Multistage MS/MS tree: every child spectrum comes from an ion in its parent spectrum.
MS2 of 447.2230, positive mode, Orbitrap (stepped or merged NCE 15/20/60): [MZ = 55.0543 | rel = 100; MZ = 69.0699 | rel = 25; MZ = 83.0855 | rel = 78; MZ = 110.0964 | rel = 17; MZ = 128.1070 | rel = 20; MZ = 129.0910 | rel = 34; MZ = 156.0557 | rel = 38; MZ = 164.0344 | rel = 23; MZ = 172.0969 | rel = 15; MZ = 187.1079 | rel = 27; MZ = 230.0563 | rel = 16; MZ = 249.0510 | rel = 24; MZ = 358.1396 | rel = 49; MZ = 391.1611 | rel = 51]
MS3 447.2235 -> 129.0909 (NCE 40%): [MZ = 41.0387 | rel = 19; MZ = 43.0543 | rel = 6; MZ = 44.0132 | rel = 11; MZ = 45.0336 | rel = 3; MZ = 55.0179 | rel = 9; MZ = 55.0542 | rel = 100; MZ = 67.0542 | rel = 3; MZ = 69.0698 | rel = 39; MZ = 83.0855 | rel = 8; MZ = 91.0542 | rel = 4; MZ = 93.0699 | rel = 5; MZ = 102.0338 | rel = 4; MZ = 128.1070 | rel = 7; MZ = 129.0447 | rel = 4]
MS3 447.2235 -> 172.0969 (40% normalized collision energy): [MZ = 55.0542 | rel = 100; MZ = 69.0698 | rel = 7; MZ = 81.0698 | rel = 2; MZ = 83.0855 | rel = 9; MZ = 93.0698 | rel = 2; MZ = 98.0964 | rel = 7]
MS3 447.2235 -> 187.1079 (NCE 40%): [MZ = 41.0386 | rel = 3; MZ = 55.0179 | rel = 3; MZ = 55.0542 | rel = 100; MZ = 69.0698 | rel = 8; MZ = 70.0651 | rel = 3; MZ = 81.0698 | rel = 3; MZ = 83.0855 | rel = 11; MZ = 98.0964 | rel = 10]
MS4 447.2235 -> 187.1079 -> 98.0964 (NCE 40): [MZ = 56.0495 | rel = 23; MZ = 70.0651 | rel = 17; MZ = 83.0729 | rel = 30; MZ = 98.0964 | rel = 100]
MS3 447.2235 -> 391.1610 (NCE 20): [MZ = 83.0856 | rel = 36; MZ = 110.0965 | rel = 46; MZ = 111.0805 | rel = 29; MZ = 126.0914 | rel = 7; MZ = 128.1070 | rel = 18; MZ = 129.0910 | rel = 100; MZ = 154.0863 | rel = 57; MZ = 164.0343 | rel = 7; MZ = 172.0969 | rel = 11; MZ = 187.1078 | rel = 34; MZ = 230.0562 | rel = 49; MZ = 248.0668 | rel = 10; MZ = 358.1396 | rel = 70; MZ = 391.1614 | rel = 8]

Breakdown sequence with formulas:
C22H31N4O6+ -(C15H18N4O4)-> C7H13O2+
C22H31N4O6+ -(C14H17N3O3)-> C8H14NO3+
C22H31N4O6+ -(C14H16N2O3)-> C8H15N2O3+ -(C2H3NO3)-> C6H12N+
C22H31N4O6+ -(C4H8)-> C18H23N4O6+
Q: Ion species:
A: [M+H]+
Q: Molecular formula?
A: C22H30N4O6
Q: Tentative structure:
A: CC(C)(C)OC(=O)Nc1ccc(-c2cc(C(=O)NCCCCCCC(=O)NO)no2)cc1
